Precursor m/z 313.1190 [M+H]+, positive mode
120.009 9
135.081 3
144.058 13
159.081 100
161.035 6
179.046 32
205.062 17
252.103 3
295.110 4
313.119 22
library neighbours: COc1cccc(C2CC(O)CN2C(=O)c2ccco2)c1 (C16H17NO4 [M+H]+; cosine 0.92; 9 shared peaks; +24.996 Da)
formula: C17H16N2O4
rdbe: 11
smiles: COc1cccc(C2CC(O)CN2C(=O)c2ccc(C#N)o2)c1
instrument: Bruker timsTOF Pro 2
collision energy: 20 eV
ccs: 175.0
